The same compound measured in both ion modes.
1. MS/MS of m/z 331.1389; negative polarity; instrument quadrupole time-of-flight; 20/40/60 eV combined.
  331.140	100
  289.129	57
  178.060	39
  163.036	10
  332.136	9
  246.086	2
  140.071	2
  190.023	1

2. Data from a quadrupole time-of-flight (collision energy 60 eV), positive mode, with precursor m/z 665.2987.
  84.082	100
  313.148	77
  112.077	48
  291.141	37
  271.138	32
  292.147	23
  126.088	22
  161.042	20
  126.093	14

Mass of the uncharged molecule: 332.1462 from 331.1389 as [M-H]-, 332.1457 from 665.2987 as [2M+H]+.
Q: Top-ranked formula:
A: C14H19F3N4O2
Q: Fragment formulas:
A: from the [2M+H]+ precursor, 126.093 C7H12NO+, 112.077 C6H10NO+, 84.082 C5H10N+
Q: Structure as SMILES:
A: CC(=O)N1CCC(C)(C(=O)Nc2c(C)c(C(F)(F)F)nn2C)C1
Q: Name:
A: 1-acetyl-N-[1,4-dimethyl-3-(trifluoromethyl)-1H-pyrazol-5-yl]-3-methylpyrrolidine-3-carboxamide
